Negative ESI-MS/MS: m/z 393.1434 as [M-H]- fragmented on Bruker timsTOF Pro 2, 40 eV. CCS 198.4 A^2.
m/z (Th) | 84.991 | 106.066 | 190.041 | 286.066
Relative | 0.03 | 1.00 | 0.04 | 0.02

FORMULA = C20H21F3N2O3
SMILES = Cc1ccncc1CC(=O)NC1(c2cccc(OC(F)(F)F)c2)CCOCC1
